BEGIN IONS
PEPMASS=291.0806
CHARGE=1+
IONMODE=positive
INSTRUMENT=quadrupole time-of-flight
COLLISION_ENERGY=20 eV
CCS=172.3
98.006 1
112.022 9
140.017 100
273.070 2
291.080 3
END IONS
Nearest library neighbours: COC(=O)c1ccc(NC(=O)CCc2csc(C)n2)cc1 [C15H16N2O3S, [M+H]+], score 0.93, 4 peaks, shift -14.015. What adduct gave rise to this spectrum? [M+H]+. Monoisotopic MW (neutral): 290.0725. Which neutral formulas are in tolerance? C14H14N2O3S (+2.8 ppm), C12H16F2N2S2 (+3.5 ppm), C11H18ClF3OS (+4.9 ppm); 53 CHNOPSFCl formulas within 10 ppm. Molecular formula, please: C14H14N2O3S. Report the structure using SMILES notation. Cc1cc(NC(=O)CCc2cscn2)ccc1C(=O)O.
